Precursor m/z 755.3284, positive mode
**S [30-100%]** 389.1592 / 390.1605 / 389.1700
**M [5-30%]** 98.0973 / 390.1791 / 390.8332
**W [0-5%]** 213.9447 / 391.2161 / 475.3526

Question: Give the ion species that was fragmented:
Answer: [2M+Na]+
Question: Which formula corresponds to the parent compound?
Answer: C20H22N4O3
Question: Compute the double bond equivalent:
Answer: 12
Question: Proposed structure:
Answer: CN1CCC(N(Cc2ccco2)C(=O)c2n[nH]c3ccccc3c2=O)CC1
Question: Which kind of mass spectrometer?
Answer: Bruker timsTOF Pro 2
Question: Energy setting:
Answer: stepped 20/40/60 eV
Question: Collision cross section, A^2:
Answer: 278.1
